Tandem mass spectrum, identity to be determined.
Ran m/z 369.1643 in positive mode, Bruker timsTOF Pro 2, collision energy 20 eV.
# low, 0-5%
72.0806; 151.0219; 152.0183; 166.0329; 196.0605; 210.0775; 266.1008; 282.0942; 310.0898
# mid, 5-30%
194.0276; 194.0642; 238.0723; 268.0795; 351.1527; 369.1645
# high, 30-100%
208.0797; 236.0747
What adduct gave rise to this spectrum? [M+H]+. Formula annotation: C21H24N2O2S. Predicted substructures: amide; thioether; benzene ring. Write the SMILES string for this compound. CC(C)NC(=O)CSc1ccccc1C(=O)Nc1ccc2c(c1)CCC2.
